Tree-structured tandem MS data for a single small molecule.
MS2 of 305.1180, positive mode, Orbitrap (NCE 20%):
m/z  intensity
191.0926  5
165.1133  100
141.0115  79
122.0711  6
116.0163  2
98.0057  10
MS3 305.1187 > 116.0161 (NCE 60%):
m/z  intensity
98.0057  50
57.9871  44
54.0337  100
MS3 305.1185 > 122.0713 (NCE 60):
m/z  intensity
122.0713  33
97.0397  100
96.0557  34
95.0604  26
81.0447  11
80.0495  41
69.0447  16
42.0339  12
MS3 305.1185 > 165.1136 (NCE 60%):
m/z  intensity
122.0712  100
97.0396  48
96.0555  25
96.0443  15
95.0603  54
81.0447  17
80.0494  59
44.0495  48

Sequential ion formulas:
C13H17N6OS+ -(C7H9N3OS)-> C6H8N3+
C13H17N6OS+ -(C5H4N2OS)-> C8H13N4+
{"adduct": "[M+H]+", "formula": "C13H16N6OS", "smiles": "O=C(NCc1nccs1)N1CCN(c2ncccn2)CC1"}
